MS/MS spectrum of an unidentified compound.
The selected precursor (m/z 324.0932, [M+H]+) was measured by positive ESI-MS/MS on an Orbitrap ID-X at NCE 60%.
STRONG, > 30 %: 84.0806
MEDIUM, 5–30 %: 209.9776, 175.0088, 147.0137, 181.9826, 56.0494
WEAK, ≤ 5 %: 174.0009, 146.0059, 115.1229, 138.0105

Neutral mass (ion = [M+H]+): 324.0932 - 1.0073 = 323.0859 Da.
There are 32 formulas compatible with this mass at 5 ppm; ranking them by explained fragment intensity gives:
C15H18ClN3OS 0.0 ppm, 100%
C14H18N3O2PS +0.6 ppm, 100%
C9H17ClF3N3O4 -0.1 ppm, 99%
C8H17F3N3O5P +0.4 ppm, 99%
C10H15F2N5O3S -1.4 ppm, 94%
Both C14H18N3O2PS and C15H18ClN3OS rationalize the MS/MS pattern to the same extent, and the correct formula is C15H18ClN3OS (0.0 ppm, RDBE 8).
Fragment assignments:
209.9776 C9H5ClNOS+, loss of C6H14N2
181.9826 C8H5ClNS+, loss of C7H14N2O
174.0009 C9H4NOS+, loss of C6H15ClN2
147.0137 C8H5NS+, loss of C7H14ClN2O
146.0059 C8H4NS+, loss of C7H15ClN2O
84.0806 C5H10N+, loss of C10H9ClN2OS; tetrahydropyridinium (piperidine type)
56.0494 C3H6N+, loss of C12H13ClN2OS
Identified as CNC1CCCN(C(=O)c2c[nH]cc2-c2ccc(Cl)s2)C1 (molecular formula C15H18ClN3OS).
Heads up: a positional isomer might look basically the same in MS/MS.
